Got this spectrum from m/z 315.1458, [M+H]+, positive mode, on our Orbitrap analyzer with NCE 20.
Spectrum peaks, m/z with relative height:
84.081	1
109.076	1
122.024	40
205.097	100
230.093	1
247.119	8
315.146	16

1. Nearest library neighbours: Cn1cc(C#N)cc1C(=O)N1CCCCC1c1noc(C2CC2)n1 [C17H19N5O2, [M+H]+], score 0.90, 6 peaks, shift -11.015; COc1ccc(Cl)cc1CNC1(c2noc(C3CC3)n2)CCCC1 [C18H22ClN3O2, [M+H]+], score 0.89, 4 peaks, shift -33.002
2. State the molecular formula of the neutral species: C16H18N4O3
3. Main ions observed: 247.119 C12H15N4O2+, 205.097 C11H13N2O2+, 122.024 C6H4NO2+
4. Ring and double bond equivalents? 10
5. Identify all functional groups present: amide, pyridine, piperidine
6. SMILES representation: O=C(c1cncc(O)c1)N1CCCCC1c1noc(C2CC2)n1
